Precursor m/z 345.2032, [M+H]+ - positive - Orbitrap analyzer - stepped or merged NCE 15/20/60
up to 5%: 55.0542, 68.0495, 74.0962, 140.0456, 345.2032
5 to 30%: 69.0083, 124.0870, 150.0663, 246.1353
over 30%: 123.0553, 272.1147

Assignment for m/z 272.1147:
C13H14N5O2+
Give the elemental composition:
C17H24N6O2
How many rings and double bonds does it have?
9
Substructure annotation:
urea, pyrazole, pyrimidine
Write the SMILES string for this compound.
Cc1nc(-n2nc(C3CC3)cc2NC(=O)NC(C)(C)C)[nH]c(=O)c1C
